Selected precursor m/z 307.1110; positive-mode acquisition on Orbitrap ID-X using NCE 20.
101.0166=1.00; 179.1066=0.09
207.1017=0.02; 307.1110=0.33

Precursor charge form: [M+H]+
Molecular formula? C15H18N2O3S
Structure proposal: CCOc1ccc(CC(=O)Nc2nccs2)cc1OCC
Compound: 2-(3,4-diethoxyphenyl)-N-(1,3-thiazol-2-yl)acetamide
